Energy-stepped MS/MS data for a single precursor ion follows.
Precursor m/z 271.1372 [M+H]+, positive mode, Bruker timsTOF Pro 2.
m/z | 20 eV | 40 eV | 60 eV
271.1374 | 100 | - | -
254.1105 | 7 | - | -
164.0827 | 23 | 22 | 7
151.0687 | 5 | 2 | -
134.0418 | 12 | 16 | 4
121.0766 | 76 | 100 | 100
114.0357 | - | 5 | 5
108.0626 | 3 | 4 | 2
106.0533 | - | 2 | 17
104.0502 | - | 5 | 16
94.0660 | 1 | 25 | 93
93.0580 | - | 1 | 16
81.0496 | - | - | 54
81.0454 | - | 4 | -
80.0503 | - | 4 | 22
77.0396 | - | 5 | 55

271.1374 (C12H17F2N4O+) rules the low-energy spectrum, and 121.0766 (C7H9N2+) rules the high-energy one.
Q: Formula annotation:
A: C12H16F2N4O
Q: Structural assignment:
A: O=C(NC1CCc2[nH]ncc2C1)N1CCC(F)(F)C1
Q: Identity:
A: 3,3-difluoro-N-(4,5,6,7-tetrahydro-1H-indazol-5-yl)pyrrolidine-1-carboxamide
